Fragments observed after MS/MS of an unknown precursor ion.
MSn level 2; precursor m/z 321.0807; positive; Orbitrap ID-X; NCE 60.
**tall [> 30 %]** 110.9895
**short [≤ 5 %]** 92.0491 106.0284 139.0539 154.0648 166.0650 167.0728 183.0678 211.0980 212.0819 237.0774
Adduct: [M+H]+
Formula: C17H12N4OS
Groups: amide, benzene ring, thiophene
Smiles: O=C(Nc1ccc2nn(-c3ccccc3)nc2c1)c1cccs1
